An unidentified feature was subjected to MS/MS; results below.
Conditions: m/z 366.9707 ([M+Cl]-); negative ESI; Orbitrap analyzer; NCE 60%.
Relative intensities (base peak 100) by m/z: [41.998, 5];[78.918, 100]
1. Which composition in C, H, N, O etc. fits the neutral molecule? C11H13BrN2O5
2. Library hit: Brivudine
3. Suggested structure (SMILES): O=c1[nH]c(=O)n(C2CC(O)C(CO)O2)cc1C=CBr
